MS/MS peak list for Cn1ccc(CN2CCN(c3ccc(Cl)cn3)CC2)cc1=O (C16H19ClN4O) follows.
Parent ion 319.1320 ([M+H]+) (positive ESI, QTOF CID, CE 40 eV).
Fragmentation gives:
> [94.0656, 28%] C6H8N+
> [108.0813, 9%]
> [110.0605, 12%] C6H8NO+
> [111.9951, 12%] C5H3ClN+
> [120.0814, 5%]
> [123.0681, 8%]
> [129.0219, 24%] C5H6ClN2+
> [136.0762, 14%] C8H10NO+
> [148.0763, 11%] C9H10NO+
> [153.0224, 6%] C7H6ClN2+
> [155.0376, 100%] C7H8ClN2+
> [165.1028, 12%] C9H13N2O+
> [181.0531, 20%] C9H10ClN2+
Ion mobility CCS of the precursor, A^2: 173.8
